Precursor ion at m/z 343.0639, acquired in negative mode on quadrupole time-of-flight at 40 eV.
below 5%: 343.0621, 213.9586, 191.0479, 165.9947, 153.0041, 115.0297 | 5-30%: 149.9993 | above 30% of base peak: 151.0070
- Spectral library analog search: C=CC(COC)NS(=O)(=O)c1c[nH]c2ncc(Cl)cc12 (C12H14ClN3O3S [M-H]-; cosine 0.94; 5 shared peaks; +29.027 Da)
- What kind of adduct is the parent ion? [M-H]-
- From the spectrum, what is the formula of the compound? C13H17ClN4O3S
- What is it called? 5-chloro-N-[(3-hydroxy-1-methylpyrrolidin-3-yl)methyl]-1H-pyrrolo[2,3-b]pyridine-3-sulfonamide
- Annotated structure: CN1CCC(O)(CNS(=O)(=O)c2c[nH]c3ncc(Cl)cc23)C1
